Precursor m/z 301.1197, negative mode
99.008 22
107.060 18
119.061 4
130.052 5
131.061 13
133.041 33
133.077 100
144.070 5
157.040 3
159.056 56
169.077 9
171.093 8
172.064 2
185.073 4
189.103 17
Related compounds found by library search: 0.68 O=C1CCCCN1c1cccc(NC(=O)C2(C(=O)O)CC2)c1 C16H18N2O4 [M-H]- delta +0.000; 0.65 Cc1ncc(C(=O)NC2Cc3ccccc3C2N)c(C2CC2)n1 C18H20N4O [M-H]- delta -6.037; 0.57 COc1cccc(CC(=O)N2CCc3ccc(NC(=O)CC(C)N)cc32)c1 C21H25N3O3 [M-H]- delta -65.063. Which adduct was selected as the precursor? [M-H]-. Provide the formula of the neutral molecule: C16H18N2O4. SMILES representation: c1ccc(N2CCCCC2=O)cc1N1CC(C(=O)O)CC1=O. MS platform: Bruker timsTOF Pro 2. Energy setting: 60 eV. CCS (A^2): 184.2.
